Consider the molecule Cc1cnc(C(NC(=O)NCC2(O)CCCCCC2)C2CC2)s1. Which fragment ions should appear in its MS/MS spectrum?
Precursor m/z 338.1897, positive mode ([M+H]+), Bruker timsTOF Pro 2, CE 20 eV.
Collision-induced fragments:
126.1283 49
144.1391 24
152.0535 999
169.0801 171
195.0592 160
320.1801 125
338.1903 64
Collision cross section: 184.1
